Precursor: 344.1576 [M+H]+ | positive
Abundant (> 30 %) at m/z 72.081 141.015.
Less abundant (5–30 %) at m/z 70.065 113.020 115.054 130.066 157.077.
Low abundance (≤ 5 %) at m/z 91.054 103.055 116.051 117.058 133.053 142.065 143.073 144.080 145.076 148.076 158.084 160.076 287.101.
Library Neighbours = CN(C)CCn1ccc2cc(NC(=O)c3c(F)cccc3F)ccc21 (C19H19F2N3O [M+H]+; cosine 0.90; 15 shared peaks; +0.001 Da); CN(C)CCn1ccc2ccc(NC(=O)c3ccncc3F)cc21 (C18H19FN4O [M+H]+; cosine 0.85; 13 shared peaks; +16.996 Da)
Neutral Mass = 343.1496
Candidate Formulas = C19H19F2N3O (+2.1 ppm), C12H30N3O2PS2 (-4.0 ppm), C14H25F3NO3P (-6.1 ppm), C18H27Cl2NO (+9.8 ppm); 49 CHNOPSFCl formulas within 10 ppm
Formula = C19H19F2N3O
Fragments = 141.015 C7H3F2O+, 115.054 C9H7+, 113.020 C6H3F2+, 72.081 C4H10N+, 70.065 C4H8N+
Smiles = CN(C)CCn1ccc2ccc(NC(=O)c3c(F)cccc3F)cc21
Name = N-{1-[2-(dimethylamino)ethyl]-1H-indol-6-yl}-2,6-difluorobenzamide
Instrument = Bruker timsTOF Pro 2
Collision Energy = 60 eV
Ccs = 175.1
